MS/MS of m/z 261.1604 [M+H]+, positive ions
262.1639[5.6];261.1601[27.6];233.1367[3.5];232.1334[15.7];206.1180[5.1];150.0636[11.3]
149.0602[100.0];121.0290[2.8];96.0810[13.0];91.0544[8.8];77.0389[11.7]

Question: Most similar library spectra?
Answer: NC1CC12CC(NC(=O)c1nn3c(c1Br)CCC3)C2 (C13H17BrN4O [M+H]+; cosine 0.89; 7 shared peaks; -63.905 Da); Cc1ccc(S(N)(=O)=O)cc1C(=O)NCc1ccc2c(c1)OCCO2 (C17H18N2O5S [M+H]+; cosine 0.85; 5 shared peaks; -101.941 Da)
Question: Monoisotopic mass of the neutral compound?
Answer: 260.1525
Question: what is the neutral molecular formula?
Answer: C15H20N2O2
Question: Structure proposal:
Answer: NC1CC12CC(NC(=O)c1cc3c(o1)CCCC3)C2
Question: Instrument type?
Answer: Bruker timsTOF Pro 2
Question: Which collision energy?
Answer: stepped 20/40/60 eV
Question: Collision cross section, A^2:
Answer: 167.8
